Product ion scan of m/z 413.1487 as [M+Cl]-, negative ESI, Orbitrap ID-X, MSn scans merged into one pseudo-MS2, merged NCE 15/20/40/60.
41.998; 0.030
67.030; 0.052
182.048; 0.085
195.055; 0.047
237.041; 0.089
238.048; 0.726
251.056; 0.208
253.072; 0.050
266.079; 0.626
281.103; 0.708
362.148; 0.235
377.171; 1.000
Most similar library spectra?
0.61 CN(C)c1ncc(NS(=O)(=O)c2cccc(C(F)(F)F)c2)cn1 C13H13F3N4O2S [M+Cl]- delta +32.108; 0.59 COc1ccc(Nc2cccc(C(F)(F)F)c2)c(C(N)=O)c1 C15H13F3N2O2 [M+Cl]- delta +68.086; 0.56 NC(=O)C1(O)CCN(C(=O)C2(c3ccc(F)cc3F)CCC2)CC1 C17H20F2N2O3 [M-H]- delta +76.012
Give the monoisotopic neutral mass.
378.1804
Which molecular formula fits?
C20H22N6O2
MS2 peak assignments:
377.171 C20H21N6O2-, 362.148 C19H18N6O2-, 281.103 C15H13N4O2-, 251.056 C13H7N4O2-, 67.030 C3H3N2-
Best-matching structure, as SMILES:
CCn1nccc1C(=O)Nc1cc(-c2cc3c(OC)cccc3n2CC)[nH]n1
